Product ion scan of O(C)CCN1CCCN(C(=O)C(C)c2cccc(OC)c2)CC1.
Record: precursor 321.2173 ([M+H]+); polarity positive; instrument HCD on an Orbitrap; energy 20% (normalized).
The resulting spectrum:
strong (>30%): 220.133 321.217
medium (5-30%): 159.149 278.176
weak (<5%): 102.091 116.107 135.081 289.191
